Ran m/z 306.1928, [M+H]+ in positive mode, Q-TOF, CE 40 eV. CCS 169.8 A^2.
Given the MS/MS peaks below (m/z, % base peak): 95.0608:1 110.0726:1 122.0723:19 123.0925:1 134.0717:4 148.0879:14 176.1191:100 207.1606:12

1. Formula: C15H23N5O2
2. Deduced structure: N1(c2ccc(C)nn2)CCCC(N(C)C(=O)CC(=O)NC)C1
